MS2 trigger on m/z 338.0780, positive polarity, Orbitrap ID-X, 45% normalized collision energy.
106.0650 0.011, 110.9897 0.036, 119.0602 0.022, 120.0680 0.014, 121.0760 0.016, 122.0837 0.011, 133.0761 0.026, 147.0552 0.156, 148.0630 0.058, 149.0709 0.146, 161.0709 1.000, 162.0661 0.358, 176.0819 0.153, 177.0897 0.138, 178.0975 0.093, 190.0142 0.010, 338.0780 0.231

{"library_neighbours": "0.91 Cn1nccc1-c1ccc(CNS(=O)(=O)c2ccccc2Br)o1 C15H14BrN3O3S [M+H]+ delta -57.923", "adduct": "[M+H]+", "neutral_mass": "337.0708", "candidate_formulas": "C12H14F3N3O3S (-0.2 ppm), C7H15ClF3N7OS (+2.3 ppm), C15H16NO6P (-2.4 ppm); 44 CHNOPSFCl formulas within 5 ppm", "formula": "C12H14F3N3O3S", "precursor_ion": "C12H15F3N3O3S+", "fragments": "178.0975 C9H12N3O+; 177.0897 C9H11N3O+; 176.0819 C9H10N3O+; 162.0661 C8H8N3O+; 161.0709 C9H9N2O+; 149.0709 C8H9N2O+; 148.0630 C8H8N2O+; 147.0552 C8H7N2O+", "smiles": "Cn1nccc1-c1ccc(CNS(=O)(=O)CCC(F)(F)F)o1"}
